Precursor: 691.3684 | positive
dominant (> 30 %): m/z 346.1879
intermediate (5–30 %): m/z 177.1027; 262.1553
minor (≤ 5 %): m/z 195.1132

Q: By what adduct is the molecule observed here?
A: [2M+H]+
Q: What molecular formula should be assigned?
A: C17H23N5O3
Q: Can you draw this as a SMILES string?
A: Cc1noc(C2CC(O)CN2C(=O)c2cc(C3CCCCC3)n[nH]2)n1
Q: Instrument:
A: Bruker timsTOF Pro 2
Q: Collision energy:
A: 40 eV
Q: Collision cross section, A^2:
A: 272.3
